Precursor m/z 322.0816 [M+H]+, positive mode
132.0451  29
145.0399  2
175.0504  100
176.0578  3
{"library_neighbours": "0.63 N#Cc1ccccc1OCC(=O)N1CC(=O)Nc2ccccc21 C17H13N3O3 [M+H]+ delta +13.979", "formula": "C17H11N3O4", "fragments": "175.0504 C9H7N2O2+; 132.0451 C8H6NO+", "rdbe": "14", "smiles": "N#Cc1ccc(OCC(=O)Nc2cccc3c2C(=O)NC3=O)cc1", "instrument": "Bruker timsTOF Pro 2", "collision_energy": "20 eV", "ccs": "178.7"}
